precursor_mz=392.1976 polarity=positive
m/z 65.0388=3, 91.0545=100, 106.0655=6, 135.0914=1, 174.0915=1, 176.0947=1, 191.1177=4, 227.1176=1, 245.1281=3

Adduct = [M+H]+
Candidate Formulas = C23H25N3O3 (+1.9 ppm), C20H29N3O3S (-6.7 ppm), C15H32ClF2N3O2S (+8.0 ppm); 80 CHNOPSFCl formulas within 10 ppm
Formula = C23H25N3O3
Fragments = 191.1177 C11H15N2O+, 106.0655 C7H8N+, 91.0545 C7H7+
Diagnostic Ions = 91.0545 = benzyl/tropylium
Name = 1-benzyl-N-[3-methyl-4-(2-oxopyrrolidin-1-yl)phenyl]-5-oxopyrrolidine-3-carboxamide
Smiles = Cc1cc(NC(=O)C2CC(=O)N(Cc3ccccc3)C2)ccc1N1CCCC1=O
Instrument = Bruker timsTOF Pro 2
Collision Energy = 60 eV
Ccs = 189.5
